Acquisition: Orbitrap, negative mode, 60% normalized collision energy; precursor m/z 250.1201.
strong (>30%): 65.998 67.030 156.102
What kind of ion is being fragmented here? [M-H]-. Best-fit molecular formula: C12H17N3O3. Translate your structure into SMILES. O=C(O)CCC1CCN(C(=O)c2cn[nH]c2)CC1.
